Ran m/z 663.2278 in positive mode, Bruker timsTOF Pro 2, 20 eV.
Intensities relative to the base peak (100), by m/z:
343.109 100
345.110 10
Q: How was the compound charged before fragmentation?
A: [2M+Na]+
Q: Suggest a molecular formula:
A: C16H20N2O3S
